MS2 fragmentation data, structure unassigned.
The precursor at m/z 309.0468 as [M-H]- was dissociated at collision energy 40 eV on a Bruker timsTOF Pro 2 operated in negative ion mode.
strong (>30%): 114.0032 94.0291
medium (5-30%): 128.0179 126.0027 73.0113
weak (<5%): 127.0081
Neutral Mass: 310.0543
Precursor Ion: C14H14ClN2O2S-
Formula: C14H15ClN2O2S
Rdbe: 8
Smiles: Cc1csc(=O)n1CC(=O)NC(C)c1cccc(Cl)c1
